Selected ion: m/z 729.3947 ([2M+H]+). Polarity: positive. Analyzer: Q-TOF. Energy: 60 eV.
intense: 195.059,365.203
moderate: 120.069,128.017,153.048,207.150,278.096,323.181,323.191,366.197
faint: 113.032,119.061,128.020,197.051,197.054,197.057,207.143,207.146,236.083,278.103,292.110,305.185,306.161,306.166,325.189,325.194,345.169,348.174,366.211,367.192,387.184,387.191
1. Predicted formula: C18H28N4O2S
2. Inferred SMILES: CC(=O)N(c1nc(CNC2CCC(=O)NC2C(C)(C)C)cs1)C1CC1
